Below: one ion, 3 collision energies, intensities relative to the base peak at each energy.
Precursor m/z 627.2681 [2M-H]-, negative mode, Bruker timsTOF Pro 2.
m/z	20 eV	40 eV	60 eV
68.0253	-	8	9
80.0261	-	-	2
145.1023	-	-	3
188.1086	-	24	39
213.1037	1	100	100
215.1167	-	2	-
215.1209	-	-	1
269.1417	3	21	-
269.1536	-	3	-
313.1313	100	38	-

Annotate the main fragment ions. 313.1313 C16H17N4O3-, 269.1417 C15H17N4O-, 188.1086 C12H14NO-. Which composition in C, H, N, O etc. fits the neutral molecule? C16H18N4O3. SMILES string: Cc1ccc(C2CC2C(=O)Nc2ncn(CC(=O)O)n2)cc1C.
